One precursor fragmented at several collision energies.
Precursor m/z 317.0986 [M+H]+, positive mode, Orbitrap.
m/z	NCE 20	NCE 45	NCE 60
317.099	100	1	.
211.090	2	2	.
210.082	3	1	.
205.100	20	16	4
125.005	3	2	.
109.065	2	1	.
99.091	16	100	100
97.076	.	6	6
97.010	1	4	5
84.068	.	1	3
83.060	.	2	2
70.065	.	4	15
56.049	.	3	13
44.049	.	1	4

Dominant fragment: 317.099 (C13H21N2O3S2+) at low energy, 99.091 (C5H11N2+) at high energy.
1. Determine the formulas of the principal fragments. 205.100 C8H17N2O2S+, 99.091 C5H11N2+, 70.065 C4H8N+, 56.049 C3H6N+
2. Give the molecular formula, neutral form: C13H20N2O3S2
3. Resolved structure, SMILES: CCCS(=O)(=O)N1CCN(CC(=O)c2cccs2)CC1
